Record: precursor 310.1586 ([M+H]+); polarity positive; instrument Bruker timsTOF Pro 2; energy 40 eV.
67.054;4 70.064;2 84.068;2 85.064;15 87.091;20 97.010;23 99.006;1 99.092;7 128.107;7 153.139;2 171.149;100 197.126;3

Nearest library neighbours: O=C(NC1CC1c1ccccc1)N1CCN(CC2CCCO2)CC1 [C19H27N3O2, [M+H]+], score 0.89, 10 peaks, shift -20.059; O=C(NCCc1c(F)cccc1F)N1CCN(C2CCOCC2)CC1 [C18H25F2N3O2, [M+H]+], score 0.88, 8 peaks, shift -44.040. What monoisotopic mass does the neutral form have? 309.1511. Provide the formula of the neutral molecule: C15H23N3O2S. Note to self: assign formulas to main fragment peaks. 171.149 C9H19N2O+; 128.107 C7H14NO+; 99.092 C5H11N2+; 97.010 C5H5S+; 87.091 C4H11N2+; 85.064 C5H9O+; 67.054 C5H7+. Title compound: 4-[(oxolan-2-yl)methyl]-N-[(thiophen-2-yl)methyl]piperazine-1-carboxamide. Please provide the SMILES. O=C(NCc1cccs1)N1CCN(CC2CCCO2)CC1.
